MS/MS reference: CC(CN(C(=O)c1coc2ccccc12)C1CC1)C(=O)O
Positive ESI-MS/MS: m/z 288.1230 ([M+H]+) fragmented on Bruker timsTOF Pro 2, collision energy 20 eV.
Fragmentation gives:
strong (>30%): 145.029 [C9H5O2+]
medium (5-30%): 70.065 [C4H8N+] 126.092 [C7H12NO+] 214.086 [C13H12NO2+] 270.112 [C16H16NO3+]
